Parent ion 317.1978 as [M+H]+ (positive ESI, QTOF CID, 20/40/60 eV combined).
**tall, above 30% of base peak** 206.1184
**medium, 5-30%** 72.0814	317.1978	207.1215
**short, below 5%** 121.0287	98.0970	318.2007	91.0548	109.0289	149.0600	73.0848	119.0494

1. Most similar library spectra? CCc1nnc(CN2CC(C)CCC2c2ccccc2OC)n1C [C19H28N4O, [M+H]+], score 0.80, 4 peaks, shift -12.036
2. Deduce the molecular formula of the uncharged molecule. C17H24N4O2
3. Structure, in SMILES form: CCN(Cc1nnc(C)n1CC)CC1COc2ccccc2O1
